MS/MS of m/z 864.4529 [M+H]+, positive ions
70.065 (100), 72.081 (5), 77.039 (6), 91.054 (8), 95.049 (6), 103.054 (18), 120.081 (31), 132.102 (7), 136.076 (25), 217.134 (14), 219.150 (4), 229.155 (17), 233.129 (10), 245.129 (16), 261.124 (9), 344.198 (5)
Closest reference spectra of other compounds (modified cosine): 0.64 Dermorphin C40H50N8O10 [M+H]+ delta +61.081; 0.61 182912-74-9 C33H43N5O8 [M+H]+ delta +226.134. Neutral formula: C44H61N7O11. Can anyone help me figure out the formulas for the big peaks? 261.124 C14H17N2O3+, 245.129 C14H17N2O2+, 233.129 C13H17N2O2+, 229.155 C11H21N2O3+, 217.134 C13H17N2O+, 136.076 C8H10NO+, 120.081 C8H10N+, 70.065 C4H8N+. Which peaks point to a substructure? 136.076 = tyrosine immonium; 120.081 = phenylalanine immonium; 91.054 = benzyl/tropylium; 77.039 = phenyl. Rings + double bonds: 18. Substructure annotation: carboxylic acid, amide, phenol, primary amine, benzene ring, pyrrolidine. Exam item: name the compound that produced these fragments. H-Tyr-Pro-Phe-Val-Glu-Pro-Ile-OH. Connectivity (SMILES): CCC(C)C(NC(=O)C1CCCN1C(=O)C(CCC(=O)O)NC(=O)C(NC(=O)C(Cc1ccccc1)NC(=O)C1CCCN1C(=O)C(N)Cc1ccc(O)cc1)C(C)C)C(=O)O. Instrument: Orbitrap ID-X, MSn scans merged into one pseudo-MS2. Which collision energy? stepped or merged NCE 20/30/40/60.
